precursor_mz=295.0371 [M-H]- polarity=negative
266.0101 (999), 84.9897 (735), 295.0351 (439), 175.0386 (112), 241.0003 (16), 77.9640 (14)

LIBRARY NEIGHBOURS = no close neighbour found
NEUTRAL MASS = 296.0442
FORMULA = C10H11F3N2O3S
SMILES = S(=O)(=O)(NC1CNC1)c1ccccc1OC(F)(F)F
INSTRUMENT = Bruker timsTOF Pro 2
COLLISION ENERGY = stepped 20/40/60 eV
CCS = 164.9
